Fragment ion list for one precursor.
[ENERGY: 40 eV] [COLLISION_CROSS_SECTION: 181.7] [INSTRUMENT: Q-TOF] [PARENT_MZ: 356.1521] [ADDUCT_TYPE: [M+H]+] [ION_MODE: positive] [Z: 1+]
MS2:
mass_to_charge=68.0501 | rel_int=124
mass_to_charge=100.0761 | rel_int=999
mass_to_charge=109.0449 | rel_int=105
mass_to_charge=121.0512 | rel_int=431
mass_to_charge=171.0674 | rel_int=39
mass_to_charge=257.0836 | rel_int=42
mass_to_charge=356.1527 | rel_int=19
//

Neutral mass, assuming [M+H]+: 356.1521 - 1.0073 = 355.1448 Da.
Accurate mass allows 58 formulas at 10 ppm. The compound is C18H18FN5O2 (+1.0 ppm, 12 rings plus double bonds).
The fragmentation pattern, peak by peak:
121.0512 C5H5N4+, loss of C13H14FNO2
109.0449 C7H6F+, loss of C11H13N5O2; fluorobenzyl
100.0761 C5H10NO+, loss of C13H9FN4O
68.0501 C4H6N+, loss of C14H13FN4O2
The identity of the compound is COC1CC(c2nnc3cnccn23)N(C(=O)Cc2ccc(F)cc2)C1, formula C18H18FN5O2.
